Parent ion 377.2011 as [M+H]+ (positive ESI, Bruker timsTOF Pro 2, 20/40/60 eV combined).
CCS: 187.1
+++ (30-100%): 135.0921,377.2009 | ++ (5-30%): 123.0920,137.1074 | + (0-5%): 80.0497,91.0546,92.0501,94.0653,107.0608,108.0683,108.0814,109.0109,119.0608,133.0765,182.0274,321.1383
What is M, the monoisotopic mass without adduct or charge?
376.1933
Formulas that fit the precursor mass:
C19H28N4O2S (+1.4 ppm), C12H31ClFN6O2P (+5.2 ppm), C18H27F3N2O3 (-9.4 ppm); 65 CHNOPSFCl formulas within 10 ppm
Formula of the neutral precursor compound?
C19H28N4O2S
Main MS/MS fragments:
137.1074 C8H13N2+, 135.0921 C8H11N2+, 123.0920 C7H11N2+
Sum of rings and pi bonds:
8
Can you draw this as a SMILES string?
CN(C)c1ccncc1CNCc1ccccc1S(=O)(=O)NC(C)(C)C
